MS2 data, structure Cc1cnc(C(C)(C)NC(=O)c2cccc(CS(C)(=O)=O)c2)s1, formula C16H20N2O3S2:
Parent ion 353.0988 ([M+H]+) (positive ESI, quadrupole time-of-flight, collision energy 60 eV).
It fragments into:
• 140.054 [100] "C7H10NS+"
• 73.012 [34]
• 100.022 [23] "C4H6NS+"
• 112.022 [8]
• 90.047 [6] "C7H6+"
• 118.042 [6] "C8H6O+"
• 85.012 [2]
Collision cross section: 184.5
